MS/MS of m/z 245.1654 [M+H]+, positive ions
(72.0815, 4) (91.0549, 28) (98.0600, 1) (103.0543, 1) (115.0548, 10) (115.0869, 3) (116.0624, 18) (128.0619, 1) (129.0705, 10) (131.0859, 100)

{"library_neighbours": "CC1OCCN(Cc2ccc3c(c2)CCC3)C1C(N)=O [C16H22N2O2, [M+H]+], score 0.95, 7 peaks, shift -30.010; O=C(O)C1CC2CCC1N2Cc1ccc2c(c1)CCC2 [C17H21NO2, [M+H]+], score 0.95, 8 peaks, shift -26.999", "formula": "C15H20N2O", "fragments": "131.0859 C10H11+, 116.0624 C9H8+, 91.0549 C7H7+", "smiles": "Cc1cccc2c1CCC2NC(=O)N(C)CC=C", "name": "3-methyl-1-(4-methyl-2,3-dihydro-1H-inden-1-yl)-3-(prop-2-en-1-yl)urea", "instrument": "Bruker timsTOF Pro 2", "collision_energy": "40 eV", "ccs": "156.4"}
